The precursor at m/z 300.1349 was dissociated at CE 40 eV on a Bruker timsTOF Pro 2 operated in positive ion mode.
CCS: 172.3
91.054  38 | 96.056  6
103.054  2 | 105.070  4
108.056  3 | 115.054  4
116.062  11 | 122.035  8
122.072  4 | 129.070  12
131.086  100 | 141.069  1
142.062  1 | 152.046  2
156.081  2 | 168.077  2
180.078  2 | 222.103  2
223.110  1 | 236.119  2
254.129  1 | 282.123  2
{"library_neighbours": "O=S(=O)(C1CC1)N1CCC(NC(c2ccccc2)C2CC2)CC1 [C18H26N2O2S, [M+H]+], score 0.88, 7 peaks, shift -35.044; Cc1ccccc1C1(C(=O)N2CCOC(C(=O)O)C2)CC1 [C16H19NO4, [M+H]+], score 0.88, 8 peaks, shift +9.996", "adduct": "[M+H]+", "neutral_mass": "299.1270", "formula": "C16H17N3O3", "fragments": "131.086 C10H11+, 129.070 C10H9+, 122.072 C6H8N3+, 122.035 C5H4N3O+, 116.062 C9H8+, 105.070 C8H9+, 96.056 C4H6N3+, 91.054 C7H7+", "rdbe": "10", "smiles": "C1(C(=O)Nc2ccn(CC(=O)O)n2)(c2ccccc2C)CC1"}
